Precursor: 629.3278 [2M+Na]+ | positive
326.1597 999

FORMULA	C15H21N5O2
PRECURSOR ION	C30H42N10NaO4+
FRAGMENTS	326.1597 C15H21N5NaO2+
SMILES	COc1ccnc(CN2CCCCC2c2nc[nH]n2)c1OC
INSTRUMENT	Bruker timsTOF Pro 2
COLLISION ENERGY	stepped 20/40/60 eV
CCS	243.4
